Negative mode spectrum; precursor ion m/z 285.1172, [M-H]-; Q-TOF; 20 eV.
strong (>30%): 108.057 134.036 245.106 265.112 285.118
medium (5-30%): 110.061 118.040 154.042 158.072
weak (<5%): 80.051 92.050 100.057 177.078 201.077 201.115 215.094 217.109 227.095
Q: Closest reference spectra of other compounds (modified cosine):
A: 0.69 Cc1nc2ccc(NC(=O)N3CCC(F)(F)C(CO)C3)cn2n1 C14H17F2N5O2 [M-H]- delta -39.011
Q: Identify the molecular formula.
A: C12H16F2N4O2
Q: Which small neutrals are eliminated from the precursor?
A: FH (hydrogen fluoride) to 265.112
Q: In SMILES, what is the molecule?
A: O1CCN(C(=O)Nc2ccnnc2C)C(CC(F)F)C1
